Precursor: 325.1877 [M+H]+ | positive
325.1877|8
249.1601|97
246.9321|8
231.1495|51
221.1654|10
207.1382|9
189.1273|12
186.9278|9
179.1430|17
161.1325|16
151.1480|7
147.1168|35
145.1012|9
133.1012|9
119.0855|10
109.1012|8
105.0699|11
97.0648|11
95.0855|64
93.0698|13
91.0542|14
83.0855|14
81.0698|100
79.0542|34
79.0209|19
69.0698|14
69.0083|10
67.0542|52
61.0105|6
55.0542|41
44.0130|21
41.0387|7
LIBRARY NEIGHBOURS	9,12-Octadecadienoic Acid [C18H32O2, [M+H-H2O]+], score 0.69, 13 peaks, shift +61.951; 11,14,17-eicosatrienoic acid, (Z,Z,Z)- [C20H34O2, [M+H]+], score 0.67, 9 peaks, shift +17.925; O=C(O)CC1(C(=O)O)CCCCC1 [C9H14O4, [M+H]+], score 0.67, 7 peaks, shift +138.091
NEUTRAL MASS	324.1798
CANDIDATE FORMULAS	C12H25FN4O5 (-1.5 ppm), C8H21F5N8 (-1.6 ppm), C15H24N4O4 (+2.1 ppm), C15H32O3S2 (+3.5 ppm), C10H25ClN8O2 (+4.7 ppm); 12 CHNOPSFCl formulas within 5 ppm
FORMULA	C15H24N4O4
SMILES	NC(=O)c1noc(C(CCCC2CCCCC2)CC(=O)NO)n1
INSTRUMENT	Orbitrap ID-X, MSn scans merged into one pseudo-MS2
COLLISION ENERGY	stepped or merged NCE 15/20/40/60
